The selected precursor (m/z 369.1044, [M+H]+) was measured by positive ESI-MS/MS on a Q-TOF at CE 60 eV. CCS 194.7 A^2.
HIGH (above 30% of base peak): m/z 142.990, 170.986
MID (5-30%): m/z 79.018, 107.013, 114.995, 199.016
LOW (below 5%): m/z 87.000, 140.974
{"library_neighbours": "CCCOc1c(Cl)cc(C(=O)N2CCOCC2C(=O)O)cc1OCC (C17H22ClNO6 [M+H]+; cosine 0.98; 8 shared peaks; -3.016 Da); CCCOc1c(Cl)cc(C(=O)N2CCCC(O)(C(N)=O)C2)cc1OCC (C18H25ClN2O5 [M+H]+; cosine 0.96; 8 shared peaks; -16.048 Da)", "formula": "C17H21ClN2O3S", "precursor_ion": "C17H22ClN2O3S+", "fragments": "199.016 C9H8ClO3+", "rdbe": "8", "groups": "amide, benzene ring, thiazole, aryl chloride", "smiles": "CCCOc1c(Cl)cc(C(=O)NCc2nc(C)cs2)cc1OCC"}
